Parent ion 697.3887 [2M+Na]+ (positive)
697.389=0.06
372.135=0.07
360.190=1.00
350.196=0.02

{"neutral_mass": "337.2002", "formula": "C17H27N3O4", "fragments": "360.190 C17H27N3NaO4+", "instrument": "Bruker timsTOF Pro 2", "collision_energy": "20 eV", "ccs": "266.4"}
